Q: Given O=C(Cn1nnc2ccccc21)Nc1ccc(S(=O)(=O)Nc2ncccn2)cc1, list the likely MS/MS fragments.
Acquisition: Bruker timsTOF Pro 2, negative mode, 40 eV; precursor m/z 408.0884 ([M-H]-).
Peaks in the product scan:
tall (30-100%): 77.041 [C6H5-] / 104.051 [C7H6N-] / 118.041 [C6H4N3-] / 211.063 / 251.094 [C14H11N4O-]. medium (5-30%): 93.034 / 132.056 [C7H6N3-] / 223.087 / 250.085 / 275.024 [C11H7N4O3S-]. short (0-5%): 92.027 [C4H2N3-] / 103.039 / 132.049.
Collision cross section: 196.9
